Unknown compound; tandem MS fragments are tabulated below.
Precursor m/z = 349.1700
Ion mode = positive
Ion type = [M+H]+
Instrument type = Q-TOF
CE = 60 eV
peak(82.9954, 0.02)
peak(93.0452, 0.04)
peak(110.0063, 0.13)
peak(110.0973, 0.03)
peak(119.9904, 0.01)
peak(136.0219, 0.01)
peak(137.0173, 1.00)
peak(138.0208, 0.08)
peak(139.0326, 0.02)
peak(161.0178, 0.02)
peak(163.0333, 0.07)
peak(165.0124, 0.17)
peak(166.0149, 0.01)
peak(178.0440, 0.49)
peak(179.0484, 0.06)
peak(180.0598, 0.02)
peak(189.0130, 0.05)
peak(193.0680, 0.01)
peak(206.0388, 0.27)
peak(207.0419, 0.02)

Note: [M+H]+ assumed; M = 349.1700 - 1.0073 = 348.1627 Da.
How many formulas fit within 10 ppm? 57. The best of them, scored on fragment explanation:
C17H24N4O2S +2.1 ppm, 96%
C16H26ClFN2O3 +3.2 ppm, 89%
C15H26FN2O4P +3.7 ppm, 92%
C14H22F2N4O4 +5.2 ppm, 85%
C10H21FN10OS +6.5 ppm, 80%
With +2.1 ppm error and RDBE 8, C17H24N4O2S fits the fragments better than the alternatives.
Fragment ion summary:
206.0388 C9H8N3OS+, loss of C8H17NO
189.0130 C9H5N2OS+, loss of C8H20N2O
178.0440 C8H8N3S+, loss of C9H17NO2
163.0333 C8H7N2S+, loss of C9H18N2O2
Pieces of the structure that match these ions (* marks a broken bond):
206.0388 *C(=O)c1sc2nc(C)nc(N)c2c1C
189.0130 *C(=O)c1sc2nc(C)nc(*)c2c1C
178.0440 *c1sc2nc(C)nc(N)c2c1C
163.0333 *c1sc2nc(C)nc(*)c2c1C
Pretty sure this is COCC1CCCCN(C(=O)c2sc3nc(C)nc(N)c3c2C)C1 - formula checks out as C17H24N4O2S.
